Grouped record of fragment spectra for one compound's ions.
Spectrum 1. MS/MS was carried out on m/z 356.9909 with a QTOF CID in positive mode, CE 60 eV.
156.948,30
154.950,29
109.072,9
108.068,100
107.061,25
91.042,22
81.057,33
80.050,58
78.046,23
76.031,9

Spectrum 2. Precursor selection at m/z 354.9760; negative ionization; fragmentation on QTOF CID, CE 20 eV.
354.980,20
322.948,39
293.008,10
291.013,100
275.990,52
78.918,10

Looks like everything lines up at 355.9836 from 356.9909 as [M+H]+; 355.9833 from 354.9760 as [M-H]- neutral.
Formula	C13H13BrN2O3S
Fragments	from the [M-H]- precursor, 322.948 C12H8BrN2O2S-, 78.918 Br-
Smiles	c1(C)cccnc1NS(=O)(=O)c1cc(Br)ccc1OC
Name	5-bromo-2-methoxy-N-(3-methylpyridin-2-yl)benzene-1-sulfonamide
